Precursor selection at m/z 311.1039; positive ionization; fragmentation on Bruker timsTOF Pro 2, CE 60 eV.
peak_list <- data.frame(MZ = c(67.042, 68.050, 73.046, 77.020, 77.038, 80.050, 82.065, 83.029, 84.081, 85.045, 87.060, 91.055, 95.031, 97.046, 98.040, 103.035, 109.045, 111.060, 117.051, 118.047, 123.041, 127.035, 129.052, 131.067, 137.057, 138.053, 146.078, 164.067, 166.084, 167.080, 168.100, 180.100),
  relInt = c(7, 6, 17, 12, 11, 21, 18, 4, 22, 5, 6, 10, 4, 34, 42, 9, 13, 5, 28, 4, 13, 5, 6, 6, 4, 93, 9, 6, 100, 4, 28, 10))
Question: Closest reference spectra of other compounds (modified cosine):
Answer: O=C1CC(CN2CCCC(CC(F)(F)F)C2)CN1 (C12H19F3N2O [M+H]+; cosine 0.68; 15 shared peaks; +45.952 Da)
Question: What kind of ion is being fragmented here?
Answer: [M+H]+
Question: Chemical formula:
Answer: C12H17F3N2O2S
Question: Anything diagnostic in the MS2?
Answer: 84.081 = tetrahydropyridinium (piperidine type)
Question: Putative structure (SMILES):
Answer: N#CC1(CS(=O)(=O)N2CCCC(CC(F)(F)F)C2)CC1
